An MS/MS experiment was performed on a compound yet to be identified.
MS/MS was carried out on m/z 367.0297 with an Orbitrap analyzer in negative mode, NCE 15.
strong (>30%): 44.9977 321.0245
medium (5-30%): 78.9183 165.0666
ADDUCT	[M+HCOO]-
NEUTRAL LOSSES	CH2O2 (formic acid from the adduct) to 321.0245
FORMULA	C14H15BrN2O2
GROUPS	amide, alcohol, benzene ring, aryl bromide
SMILES	c1cccc(C(=O)NCC(O)c2cccn2C)c1Br
